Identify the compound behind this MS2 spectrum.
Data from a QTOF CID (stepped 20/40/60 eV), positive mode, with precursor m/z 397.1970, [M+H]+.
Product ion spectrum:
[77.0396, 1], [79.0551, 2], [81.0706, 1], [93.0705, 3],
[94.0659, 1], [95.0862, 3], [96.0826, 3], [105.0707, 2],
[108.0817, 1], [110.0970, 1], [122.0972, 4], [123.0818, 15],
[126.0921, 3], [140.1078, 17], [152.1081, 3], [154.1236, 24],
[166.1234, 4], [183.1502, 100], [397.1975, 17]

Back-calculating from [M+H]+, 397.1970 - 1.0073 yields a neutral mass of 396.1897 Da.
Taking C18H23F3N6O from the 89 candidates at 10 ppm (+3.0 ppm error, RDBE 9).
Observed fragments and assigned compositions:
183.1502 C10H19N2O+, loss of C8H5F3N4
166.1234 C10H16NO+, loss of C8H8F3N5
154.1236 C9H16NO+, loss of C9H8F3N5
140.1078 C8H14NO+, loss of C10H10F3N5
123.0818 C8H11O+, loss of C10H13F3N6
The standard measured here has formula C18H23F3N6O and structure c1cc(C(F)(F)F)ccc1-n1nnnc1CN1CC(CN)C2(CCOCC2)C1.
